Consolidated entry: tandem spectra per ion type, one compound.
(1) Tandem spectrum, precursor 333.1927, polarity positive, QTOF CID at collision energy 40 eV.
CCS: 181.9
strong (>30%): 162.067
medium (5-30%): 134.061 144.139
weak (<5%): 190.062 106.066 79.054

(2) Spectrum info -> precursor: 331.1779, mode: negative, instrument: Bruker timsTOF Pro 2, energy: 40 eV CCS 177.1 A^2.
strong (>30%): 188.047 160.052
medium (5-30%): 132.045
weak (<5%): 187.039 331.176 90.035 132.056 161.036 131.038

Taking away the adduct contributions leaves 332.1854 from 333.1927 as [M+H]+; 332.1852 from 331.1779 as [M-H]-.
{"formula": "C17H24N4O3", "fragments": "from the [M+H]+ precursor, 162.067 C8H8N3O+; 144.139 C8H18NO+; 134.061 C8H8NO+", "smiles": "Cc1[nH]c2ccnn2c(=O)c1CC(=O)N1CCOCC1CC(C)C"}
